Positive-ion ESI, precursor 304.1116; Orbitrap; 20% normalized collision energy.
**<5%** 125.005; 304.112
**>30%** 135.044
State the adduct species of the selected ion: [M+H]+
Formula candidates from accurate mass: C15H17N3O2S (+0.6 ppm), C10H20F2NO5P (-1.3 ppm), C11H20ClF2NO4 (-1.9 ppm), C10H17F4N3OS (+4.9 ppm); 22 CHNOPSFCl formulas within 5 ppm
Predicted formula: C15H17N3O2S
Major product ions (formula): 135.044 C8H7O2+
What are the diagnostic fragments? 135.044 = methylenedioxybenzyl or methoxybenzoyl
Structure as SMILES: c1cnc(SCCCNCc2ccc3c(c2)OCO3)nc1
Proper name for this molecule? N-(1,3-benzodioxol-5-ylmethyl)-N-[3-(2-pyrimidinylsulfanyl)propyl]amine
